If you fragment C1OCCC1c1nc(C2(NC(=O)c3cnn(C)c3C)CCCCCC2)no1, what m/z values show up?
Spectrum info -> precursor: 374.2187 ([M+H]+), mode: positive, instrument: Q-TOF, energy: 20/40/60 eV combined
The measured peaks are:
+++ > 30 %: 123.0560 [C6H7N2O+]
++ 5–30 %: 137.1078 [C8H13N2+], 140.0823 [C6H10N3O+]
+ ≤ 5 %: 97.0766 [C5H9N2+], 234.1609 [C13H20N3O+], 235.1464, 374.2199 [C19H28N5O3+]
